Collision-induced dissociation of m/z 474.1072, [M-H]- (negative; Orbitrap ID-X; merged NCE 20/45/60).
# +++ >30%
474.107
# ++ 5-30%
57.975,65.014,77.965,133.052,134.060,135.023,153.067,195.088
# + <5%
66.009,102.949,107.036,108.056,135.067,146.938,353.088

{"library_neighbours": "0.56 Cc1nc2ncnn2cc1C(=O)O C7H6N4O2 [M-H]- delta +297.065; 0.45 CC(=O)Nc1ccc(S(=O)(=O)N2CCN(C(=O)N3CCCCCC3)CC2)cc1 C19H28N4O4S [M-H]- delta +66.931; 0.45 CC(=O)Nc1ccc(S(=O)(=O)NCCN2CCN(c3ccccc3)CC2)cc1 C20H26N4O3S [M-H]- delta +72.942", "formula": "C18H23F2N5O4S2", "class": "Thioethers / Aryl thioethers", "groups": "alcohol; sulfonamide; thioether; benzene ring; pyrimidine; aryl fluoride", "smiles": "CC(Nc1cc(NS(=O)(=O)N2CCC2)nc(SCc2cccc(F)c2F)n1)C(O)CO"}
